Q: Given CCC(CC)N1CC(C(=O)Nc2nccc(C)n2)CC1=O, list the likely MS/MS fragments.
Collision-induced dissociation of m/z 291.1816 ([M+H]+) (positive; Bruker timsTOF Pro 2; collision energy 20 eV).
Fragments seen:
Peak	m/z	rel_int %	annotation
1	84.0454	3	C4H6NO+
2	100.1128	66	C6H14N+
3	110.0720	31	C5H8N3+
4	112.0401	5	C5H6NO2+
5	164.0826	27	C8H10N3O+
6	182.1185	6	C10H16NO2+
7	192.0777	100	C9H10N3O2+
8	204.0781	3	C10H10N3O2+
9	221.1042	35	C10H13N4O2+
10	291.1823	40	C15H23N4O2+
CCS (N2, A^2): 170.9
